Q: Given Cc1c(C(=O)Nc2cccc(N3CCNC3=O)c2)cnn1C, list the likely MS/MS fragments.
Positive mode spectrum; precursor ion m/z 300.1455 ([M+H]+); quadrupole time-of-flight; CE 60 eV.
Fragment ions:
pic 82.029 / 0.06; pic 91.055 / 0.02; pic 97.076 / 0.08; pic 123.056 / 1.00
Collision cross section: 166.2
